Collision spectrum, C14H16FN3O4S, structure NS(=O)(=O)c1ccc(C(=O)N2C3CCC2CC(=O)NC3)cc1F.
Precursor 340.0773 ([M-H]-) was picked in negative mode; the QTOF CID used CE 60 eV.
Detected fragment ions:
  77.964; 1.00
  90.034; 0.43
  110.041; 0.92
  122.061; 0.13
  153.993; 0.13
  170.057; 0.18
  173.999; 0.15
Ion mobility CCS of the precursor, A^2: 190.9
